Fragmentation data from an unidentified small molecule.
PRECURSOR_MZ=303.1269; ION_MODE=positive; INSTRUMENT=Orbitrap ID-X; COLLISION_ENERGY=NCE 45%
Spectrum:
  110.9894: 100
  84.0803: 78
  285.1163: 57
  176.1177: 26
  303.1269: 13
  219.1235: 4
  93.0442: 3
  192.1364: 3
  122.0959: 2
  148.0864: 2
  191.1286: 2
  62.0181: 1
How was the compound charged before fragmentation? [M+H]+. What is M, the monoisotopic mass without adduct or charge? 302.1201. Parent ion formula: C15H19N4OS+. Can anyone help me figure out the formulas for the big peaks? 285.1163 C15H17N4S+; 219.1235 C11H15N4O+; 176.1177 C10H14N3+; 110.9894 C5H3OS+; 84.0803 C5H10N+. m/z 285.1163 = C15H17N4S+. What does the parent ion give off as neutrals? H2O (water) to 285.1163. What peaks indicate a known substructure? 84.0803 = tetrahydropyridinium (piperidine type). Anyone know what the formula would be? C15H18N4OS. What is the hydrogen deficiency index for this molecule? 9. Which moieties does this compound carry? amide; aniline nitrogen; piperidine; thiophene; pyrimidine. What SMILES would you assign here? O=C(NCc1nccc(N2CCCCC2)n1)c1cccs1.
